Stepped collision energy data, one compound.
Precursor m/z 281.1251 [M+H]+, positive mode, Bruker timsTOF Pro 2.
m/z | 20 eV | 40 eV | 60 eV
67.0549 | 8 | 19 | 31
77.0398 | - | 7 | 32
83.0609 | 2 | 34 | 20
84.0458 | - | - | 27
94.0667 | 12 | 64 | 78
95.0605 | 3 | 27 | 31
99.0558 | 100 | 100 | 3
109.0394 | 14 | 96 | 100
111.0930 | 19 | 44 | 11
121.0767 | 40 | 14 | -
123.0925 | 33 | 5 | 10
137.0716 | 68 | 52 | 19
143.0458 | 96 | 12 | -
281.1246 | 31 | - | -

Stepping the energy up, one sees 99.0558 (C4H7N2O+) lose its lead to 109.0394 (C5H5N2O+).
{"fragments": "143.0458 C5H7N2O3+; 137.0716 C7H9N2O+; 123.0925 C7H11N2+; 121.0767 C7H9N2+; 111.0930 C6H11N2+; 109.0394 C5H5N2O+; 99.0558 C4H7N2O+; 95.0605 C5H7N2+", "formula": "C12H16N4O4", "smiles": "COCc1nn(Cc2nc(C3CCCC3)no2)c(=O)o1"}
